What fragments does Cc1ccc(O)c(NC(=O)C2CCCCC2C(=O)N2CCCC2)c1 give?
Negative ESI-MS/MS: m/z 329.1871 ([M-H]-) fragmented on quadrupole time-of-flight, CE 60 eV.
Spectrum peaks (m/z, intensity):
121.0540/30 C7H7NO-;122.0615/100 C7H8NO-;131.0374/4 C8H5NO-;132.0454/24 C8H6NO-;148.0412/10 C8H6NO2-;212.1077/7 C14H14NO-
CCS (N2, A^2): 180.6
